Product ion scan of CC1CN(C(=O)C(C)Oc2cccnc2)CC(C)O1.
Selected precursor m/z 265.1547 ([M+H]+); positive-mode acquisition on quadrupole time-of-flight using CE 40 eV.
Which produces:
[96.0448] 100 C5H6NO+
[142.1231] 71 C8H16NO+
[114.0919] 11 C6H12NO+
[84.0814] 11 C5H10N+
[98.0969] 7 C6H12N+
[124.1125] 5 C8H14N+
[96.0815] 4 C6H10N+
[100.0760] 3 C5H10NO+
CCS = 167.6
